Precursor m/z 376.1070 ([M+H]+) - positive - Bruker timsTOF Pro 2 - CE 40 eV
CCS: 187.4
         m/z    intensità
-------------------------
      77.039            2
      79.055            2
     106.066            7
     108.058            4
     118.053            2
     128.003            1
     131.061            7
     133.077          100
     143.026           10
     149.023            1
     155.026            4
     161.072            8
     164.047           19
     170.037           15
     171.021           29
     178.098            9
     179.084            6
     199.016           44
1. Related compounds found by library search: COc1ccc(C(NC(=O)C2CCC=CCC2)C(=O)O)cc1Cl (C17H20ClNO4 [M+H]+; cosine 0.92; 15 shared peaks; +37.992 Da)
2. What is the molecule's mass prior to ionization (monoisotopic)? 375.0986
3. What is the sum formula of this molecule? C18H18ClN3O4
4. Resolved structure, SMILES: COc1ccc(C(NC(=O)C2CCc3ncncc3C2)C(=O)O)cc1Cl
5. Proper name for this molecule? 2-(3-chloro-4-methoxyphenyl)-2-[(5,6,7,8-tetrahydroquinazolin-6-yl)formamido]acetic acid
